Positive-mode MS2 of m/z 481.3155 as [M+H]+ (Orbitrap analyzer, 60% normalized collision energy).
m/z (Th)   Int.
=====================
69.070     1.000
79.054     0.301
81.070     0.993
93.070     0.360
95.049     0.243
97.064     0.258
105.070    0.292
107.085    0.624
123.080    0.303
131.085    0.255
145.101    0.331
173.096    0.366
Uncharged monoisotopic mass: 480.3087. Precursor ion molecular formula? C27H45O7+. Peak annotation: 107.085 C8H11+, 81.070 C6H9+, 69.070 C5H9+. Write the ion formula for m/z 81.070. C6H9+. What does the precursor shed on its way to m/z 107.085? C19H34O7. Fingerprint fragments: 69.070 = prenyl cation. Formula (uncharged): C27H44O7. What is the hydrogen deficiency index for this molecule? 6. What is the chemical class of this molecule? Bile acids, alcohols and derivatives. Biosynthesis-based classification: Terpenoids; Steroids. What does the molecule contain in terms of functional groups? ketone; alcohol; steroid-type tetracycle. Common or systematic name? 20-HYDROXYECDYSONE. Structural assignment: CC(C)(O)CCC(O)C(C)(O)C1CCC2(O)C3=CC(=O)C4CC(O)C(O)CC4(C)C3CCC12C.
